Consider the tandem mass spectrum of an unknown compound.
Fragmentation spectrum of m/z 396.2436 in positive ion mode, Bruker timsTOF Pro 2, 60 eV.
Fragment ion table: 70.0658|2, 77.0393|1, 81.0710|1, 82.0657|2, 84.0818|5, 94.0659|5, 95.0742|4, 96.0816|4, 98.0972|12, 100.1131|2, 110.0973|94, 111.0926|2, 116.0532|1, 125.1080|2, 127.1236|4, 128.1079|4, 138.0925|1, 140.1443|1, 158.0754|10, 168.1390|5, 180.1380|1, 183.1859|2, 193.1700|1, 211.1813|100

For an [M+H]+ ion, the uncharged species has mass 396.2436 - 1.0073 = 395.2363 Da.
38 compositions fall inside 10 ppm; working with C19H33N5O2S (+2.1 ppm; RDBE 6).
Reading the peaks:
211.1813 C12H23N2O+, loss of C7H11N3OS
168.1390 C10H18NO+, loss of C9H16N4OS
158.0754 C6H12N3S+, loss of C13H22N2O2
127.1236 C7H15N2+, loss of C12H19N3O2S
110.0973 C7H12N+, loss of C12H22N4O2S
98.0972 C6H12N+, loss of C13H22N4O2S
96.0816 C6H10N+, loss of C13H24N4O2S
94.0659 C6H8N+, loss of C13H26N4O2S
84.0818 C5H10N+, loss of C14H24N4O2S; tetrahydropyridinium (piperidine type)
Rough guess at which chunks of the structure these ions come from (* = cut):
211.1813 *CN1CCCC(CNC(=O)C(C)(C)C)C1
158.0754 *Nc1nnc(C(C)(C)C)s1
127.1236 *CN1CCCC(CN*)C1
110.0973 *CC1CCCN(C*)C1
So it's CC(C)(C)C(=O)NCC1CCCN(CC(=O)Nc2nnc(C(C)(C)C)s2)C1, which fits C19H33N5O2S.
